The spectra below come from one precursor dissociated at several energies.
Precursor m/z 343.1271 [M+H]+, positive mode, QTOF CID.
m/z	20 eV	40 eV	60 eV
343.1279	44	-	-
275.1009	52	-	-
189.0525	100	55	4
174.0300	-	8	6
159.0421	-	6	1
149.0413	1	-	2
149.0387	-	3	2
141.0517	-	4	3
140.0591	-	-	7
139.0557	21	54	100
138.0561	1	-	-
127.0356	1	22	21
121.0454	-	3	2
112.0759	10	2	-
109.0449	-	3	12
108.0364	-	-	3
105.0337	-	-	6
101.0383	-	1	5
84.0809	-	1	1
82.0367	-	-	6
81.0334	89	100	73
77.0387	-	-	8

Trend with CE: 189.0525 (C9H8F3O+) dominant early, 139.0557 (C8H8FO+) dominant late.
Question: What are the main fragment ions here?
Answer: 275.1009 C12H14F3N2O2+, 189.0525 C9H8F3O+, 139.0557 C8H8FO+, 109.0449 C7H6F+, 81.0334 C5H5O+
Question: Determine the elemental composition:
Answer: C16H17F3N2O3
Question: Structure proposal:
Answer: c1(CN(C)C(=O)NC(c2ccc(OC)c(F)c2)C(F)F)ccco1
